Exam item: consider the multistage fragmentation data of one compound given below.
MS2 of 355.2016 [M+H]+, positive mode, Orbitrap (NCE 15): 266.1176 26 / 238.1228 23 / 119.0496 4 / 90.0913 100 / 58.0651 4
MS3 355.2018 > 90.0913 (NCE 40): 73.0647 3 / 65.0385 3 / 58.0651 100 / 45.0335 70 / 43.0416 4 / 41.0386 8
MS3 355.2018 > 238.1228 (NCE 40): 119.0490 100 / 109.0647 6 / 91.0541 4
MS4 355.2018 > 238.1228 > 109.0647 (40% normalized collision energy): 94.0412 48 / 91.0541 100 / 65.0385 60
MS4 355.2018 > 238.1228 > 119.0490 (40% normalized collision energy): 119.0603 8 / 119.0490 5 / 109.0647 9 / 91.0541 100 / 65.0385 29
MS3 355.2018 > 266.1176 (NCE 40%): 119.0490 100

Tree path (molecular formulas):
C21H27N2O3+ -(C17H15NO2)-> C4H12NO+
C21H27N2O3+ -(C5H11NO2)-> C16H16NO+ -(C8H9N)-> C8H7O+
C21H27N2O3+ -(C4H11NO)-> C17H16NO2+
What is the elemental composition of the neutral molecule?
C21H26N2O3
Best-matching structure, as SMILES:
O(C)CCCNC(=O)C(Cc1ccccc1)NC(=O)c1ccc(C)cc1
